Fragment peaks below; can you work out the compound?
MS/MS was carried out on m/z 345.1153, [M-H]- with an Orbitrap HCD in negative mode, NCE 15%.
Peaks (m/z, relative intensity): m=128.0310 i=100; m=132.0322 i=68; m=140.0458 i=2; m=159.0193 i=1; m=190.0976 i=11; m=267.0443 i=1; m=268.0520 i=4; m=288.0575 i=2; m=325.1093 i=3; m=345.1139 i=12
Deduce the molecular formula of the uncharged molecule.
C17H16F2N4O2
What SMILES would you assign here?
CN(C)Cc1noc2ccc(NC(=O)Nc3c(F)cccc3F)cc12
